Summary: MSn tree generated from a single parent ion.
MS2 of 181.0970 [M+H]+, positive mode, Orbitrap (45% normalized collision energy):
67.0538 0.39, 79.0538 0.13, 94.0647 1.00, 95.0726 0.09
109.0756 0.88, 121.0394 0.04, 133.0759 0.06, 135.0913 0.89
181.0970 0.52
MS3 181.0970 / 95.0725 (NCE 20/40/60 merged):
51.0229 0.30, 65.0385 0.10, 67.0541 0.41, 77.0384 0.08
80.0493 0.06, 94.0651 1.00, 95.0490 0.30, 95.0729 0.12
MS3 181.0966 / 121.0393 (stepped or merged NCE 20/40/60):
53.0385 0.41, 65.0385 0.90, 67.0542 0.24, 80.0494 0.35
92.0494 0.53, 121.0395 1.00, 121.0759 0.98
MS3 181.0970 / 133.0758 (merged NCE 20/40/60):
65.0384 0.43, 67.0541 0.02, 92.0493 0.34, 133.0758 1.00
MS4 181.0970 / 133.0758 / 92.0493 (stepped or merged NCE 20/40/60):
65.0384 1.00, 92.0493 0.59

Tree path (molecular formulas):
C9H13N2O2+, minus C3H8O gives C6H5N2O+
C9H13N2O2+, minus CH4O2 gives C8H9N2+, minus C2H3N gives C6H6N+
1. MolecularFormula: C9H12N2O2
2. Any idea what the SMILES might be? Cc1nc2c([nH]1)CC(C(=O)O)CC2
